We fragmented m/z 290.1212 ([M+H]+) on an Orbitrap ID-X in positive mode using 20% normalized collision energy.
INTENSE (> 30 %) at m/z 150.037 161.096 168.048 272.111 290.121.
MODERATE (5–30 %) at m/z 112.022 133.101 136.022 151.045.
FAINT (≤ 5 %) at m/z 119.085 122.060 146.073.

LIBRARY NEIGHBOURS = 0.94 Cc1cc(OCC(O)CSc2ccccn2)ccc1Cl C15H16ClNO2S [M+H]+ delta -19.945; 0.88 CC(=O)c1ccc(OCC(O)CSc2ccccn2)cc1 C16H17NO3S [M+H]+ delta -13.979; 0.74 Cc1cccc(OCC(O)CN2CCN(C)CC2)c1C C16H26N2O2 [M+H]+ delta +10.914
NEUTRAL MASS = 289.1136
FORMULA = C16H19NO2S
FRAGMENTS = 272.111 C16H18NOS+, 168.048 C8H10NOS+, 161.096 C11H13O+
NEUTRAL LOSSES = H2O (water) to 272.111
RDBE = 8
SMILES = Cc1cccc(C)c1OCC(O)CSc1ccccn1
